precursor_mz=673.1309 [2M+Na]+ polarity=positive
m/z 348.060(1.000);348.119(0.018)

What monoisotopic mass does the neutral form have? 325.0697
What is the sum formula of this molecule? C14H13F2N3O2S
Ion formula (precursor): C28H26F4N6NaO4S2+
Which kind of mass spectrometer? Bruker timsTOF Pro 2
Collision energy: 40 eV
